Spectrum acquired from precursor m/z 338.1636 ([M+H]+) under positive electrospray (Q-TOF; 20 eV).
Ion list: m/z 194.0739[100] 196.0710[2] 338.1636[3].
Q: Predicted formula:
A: C17H24ClN3O2
Q: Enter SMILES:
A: COC1CC(C(N)=O)N(Cc2c(Cl)cccc2N2CCCC2)C1
